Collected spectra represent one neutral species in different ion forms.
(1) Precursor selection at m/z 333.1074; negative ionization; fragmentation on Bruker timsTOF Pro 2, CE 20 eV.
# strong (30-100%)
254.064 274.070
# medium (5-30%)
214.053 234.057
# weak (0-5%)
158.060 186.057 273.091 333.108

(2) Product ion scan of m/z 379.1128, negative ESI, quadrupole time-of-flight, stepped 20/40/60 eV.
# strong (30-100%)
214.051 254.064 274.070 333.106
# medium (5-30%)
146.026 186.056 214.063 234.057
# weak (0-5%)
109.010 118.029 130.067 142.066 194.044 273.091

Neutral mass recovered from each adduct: 334.1147 from 333.1074 as [M-H]-; 334.1146 from 379.1128 as [M+HCOO]-.
Q: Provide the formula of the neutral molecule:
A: C14H17F3N2O4
Q: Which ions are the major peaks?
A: from the [M-H]- precursor, 274.070 C12H11F3NO3-, 234.057 C12H9FNO3-
Q: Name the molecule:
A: 2-{3-hydroxy-1-[5-methyl-2-(trifluoromethyl)furan-3-carbonyl]piperidin-3-yl}acetamide
Q: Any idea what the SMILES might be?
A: Cc1cc(C(=O)N2CCCC(O)(CC(N)=O)C2)c(C(F)(F)F)o1
